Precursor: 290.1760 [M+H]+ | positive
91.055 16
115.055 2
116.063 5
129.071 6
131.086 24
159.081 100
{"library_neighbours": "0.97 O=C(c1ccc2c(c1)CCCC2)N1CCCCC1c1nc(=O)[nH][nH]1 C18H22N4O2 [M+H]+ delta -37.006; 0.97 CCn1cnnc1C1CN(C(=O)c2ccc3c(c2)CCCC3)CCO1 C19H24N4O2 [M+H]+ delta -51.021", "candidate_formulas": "C14H24FNO4 (-0.7 ppm), C10H23N7OS (+0.8 ppm), C17H23NO3 (+3.2 ppm), C7H21F2N7O3 (+4.6 ppm), C12H24ClN5O (+6.2 ppm); 12 CHNOPSFCl formulas within 10 ppm", "formula": "C17H23NO3", "name": "methyl 3-methyl-2-[(5,6,7,8-tetrahydronaphthalen-2-yl)formamido]butanoate", "smiles": "COC(=O)C(NC(=O)c1ccc2c(c1)CCCC2)C(C)C", "instrument": "Bruker timsTOF Pro 2", "collision_energy": "40 eV", "ccs": "171.4"}
